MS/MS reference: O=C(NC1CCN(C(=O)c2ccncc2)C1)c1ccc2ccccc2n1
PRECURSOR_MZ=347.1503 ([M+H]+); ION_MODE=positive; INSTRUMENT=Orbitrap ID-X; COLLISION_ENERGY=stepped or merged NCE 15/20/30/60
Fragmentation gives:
51.023 : 0.03 <C4H3+>,
55.054 : 0.04 <C4H7+>,
70.065 : 0.13 <C4H8N+>,
78.033 : 0.26 <C5H4N+>,
80.049 : 0.04 <C5H6N+>,
96.044 : 0.03 <C5H6NO+>,
106.028 : 0.47 <C6H4NO+>,
128.049 : 0.28 <C9H6N+>,
146.060 : 0.81 <C9H8NO+>,
174.055 : 0.05,
175.087 : 0.19 <C10H11N2O+>,
176.034 : 0.07,
196.087 : 0.14 <C12H10N3+>,
218.092 : 0.05 <C11H12N3O2+>,
225.103 : 0.04 <C14H13N2O+>,
347.150 : 1.00 <C20H19N4O2+>
